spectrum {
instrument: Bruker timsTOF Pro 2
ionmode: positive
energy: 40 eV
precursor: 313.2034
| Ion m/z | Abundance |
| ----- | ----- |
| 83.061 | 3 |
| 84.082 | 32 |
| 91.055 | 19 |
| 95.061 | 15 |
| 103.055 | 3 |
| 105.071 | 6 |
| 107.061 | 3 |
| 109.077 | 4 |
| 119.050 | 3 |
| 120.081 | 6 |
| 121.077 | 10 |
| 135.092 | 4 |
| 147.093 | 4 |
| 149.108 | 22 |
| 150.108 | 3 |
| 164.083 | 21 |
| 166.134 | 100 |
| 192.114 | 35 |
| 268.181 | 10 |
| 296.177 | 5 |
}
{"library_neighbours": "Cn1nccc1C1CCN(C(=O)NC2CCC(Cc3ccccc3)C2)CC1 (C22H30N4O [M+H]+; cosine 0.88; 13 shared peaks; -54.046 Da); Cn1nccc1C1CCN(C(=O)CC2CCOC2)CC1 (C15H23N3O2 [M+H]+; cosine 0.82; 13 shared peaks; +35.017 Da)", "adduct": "[M+H]+", "formula": "C18H24N4O", "fragments": "192.114 C10H14N3O+, 166.134 C9H16N3+, 164.083 C8H10N3O+, 149.108 C9H13N2+, 121.077 C7H9N2+, 95.061 C5H7N2+, 91.055 C7H7+, 84.082 C5H10N+", "smiles": "Cn1nccc1C1CCN(C(=O)C(CN)c2ccccc2)CC1", "name": "3-amino-1-[4-(1-methyl-1H-pyrazol-5-yl)piperidin-1-yl]-2-phenylpropan-1-one"}
